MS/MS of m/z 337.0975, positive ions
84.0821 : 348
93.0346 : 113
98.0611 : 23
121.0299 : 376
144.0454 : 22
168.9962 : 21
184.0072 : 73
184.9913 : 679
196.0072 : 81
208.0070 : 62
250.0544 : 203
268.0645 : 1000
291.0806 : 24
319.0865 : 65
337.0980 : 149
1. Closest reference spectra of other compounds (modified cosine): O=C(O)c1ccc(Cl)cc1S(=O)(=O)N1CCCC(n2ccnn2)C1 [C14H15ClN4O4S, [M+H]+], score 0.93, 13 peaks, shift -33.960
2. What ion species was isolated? [M+H]+
3. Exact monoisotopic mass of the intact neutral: 336.0892
4. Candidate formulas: C13H21ClN2O4S (-2.5 ppm), C14H16N4O4S (+3.0 ppm), C12H13FN8OS (-4.4 ppm); 95 CHNOPSFCl formulas within 10 ppm
5. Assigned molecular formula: C14H16N4O4S
6. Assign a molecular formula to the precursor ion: C14H17N4O4S+
7. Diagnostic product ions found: 84.0821 = tetrahydropyridinium (piperidine type)
8. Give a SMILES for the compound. O=C(O)c1ccccc1S(=O)(=O)N1CCCC(n2ccnn2)C1
9. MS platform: Bruker timsTOF Pro 2
10. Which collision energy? stepped 20/40/60 eV
11. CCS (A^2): 169.9
